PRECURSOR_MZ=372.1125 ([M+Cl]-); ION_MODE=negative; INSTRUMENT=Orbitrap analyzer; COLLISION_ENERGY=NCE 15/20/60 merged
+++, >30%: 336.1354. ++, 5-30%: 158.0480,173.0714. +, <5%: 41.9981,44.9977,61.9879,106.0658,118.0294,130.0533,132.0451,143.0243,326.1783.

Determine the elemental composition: C19H19N3O3
Fragment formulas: 336.1354 C19H18N3O3-, 173.0714 C10H9N2O-, 41.9981 CNO-
Neutral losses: ClH (hydrogen chloride) to 336.1354
Peaks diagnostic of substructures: 41.9981 = cyanate
What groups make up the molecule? amide, alcohol, methoxy, benzene ring, pyrazole
Any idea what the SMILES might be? COc1cccc(-c2cc(C(=O)Nc3cc(CO)ccc3C)[nH]n2)c1
